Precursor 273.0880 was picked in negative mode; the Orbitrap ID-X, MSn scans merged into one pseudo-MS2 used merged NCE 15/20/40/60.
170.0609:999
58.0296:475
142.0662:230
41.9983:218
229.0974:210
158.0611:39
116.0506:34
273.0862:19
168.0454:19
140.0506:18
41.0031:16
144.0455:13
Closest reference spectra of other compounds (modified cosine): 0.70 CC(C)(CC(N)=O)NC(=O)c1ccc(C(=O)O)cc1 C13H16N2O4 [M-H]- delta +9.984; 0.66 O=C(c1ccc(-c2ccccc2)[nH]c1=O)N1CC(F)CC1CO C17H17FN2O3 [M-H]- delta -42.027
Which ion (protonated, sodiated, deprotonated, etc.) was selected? [M-H]-
From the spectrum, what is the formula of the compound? C14H14N2O4
Which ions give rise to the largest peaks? 170.0609 C11H8NO-, 142.0662 C10H8N-, 58.0296 C2H4NO-
Write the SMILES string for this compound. CC(=O)NC(Cc1cc(=O)[nH]c2ccccc12)C(=O)O
